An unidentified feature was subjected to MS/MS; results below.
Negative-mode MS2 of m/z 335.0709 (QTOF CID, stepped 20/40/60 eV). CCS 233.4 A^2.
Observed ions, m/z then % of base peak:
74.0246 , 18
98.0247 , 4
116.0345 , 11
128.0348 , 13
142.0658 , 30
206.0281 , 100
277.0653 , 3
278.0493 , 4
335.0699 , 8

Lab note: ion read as [M-H]-, so M = 335.0709 + 1.0073 = 336.0782 Da.
A 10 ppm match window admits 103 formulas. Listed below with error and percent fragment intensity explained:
C13H10F2N6O3 -0.2 ppm, 100%
C9H15F3N2O8 +0.4 ppm, 100%
C15H16N2O5S +0.5 ppm, 100%
C17H13N4O2P +1.7 ppm, 100%
C16H9FN6O2 +3.2 ppm, 100%
Although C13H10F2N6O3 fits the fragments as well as C15H16N2O5S does, the formula is C15H16N2O5S (+0.5 ppm, RDBE 9).
Subformula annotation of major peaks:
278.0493 C13H12NO4S-, loss of C2H3NO
206.0281 C10H8NO2S-, loss of C5H7NO3
128.0348 C5H6NO3-, loss of C10H9NO2S
116.0345 C4H6NO3-, loss of C11H9NO2S
98.0247 C4H4NO2-, loss of C11H11NO3S
74.0246 C2H4NO2-, loss of C13H11NO3S
All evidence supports C15H16N2O5S with the connectivity c1cccc2ccc(S(=O)(=O)NCCC(=O)OCC(N)=O)cc12.
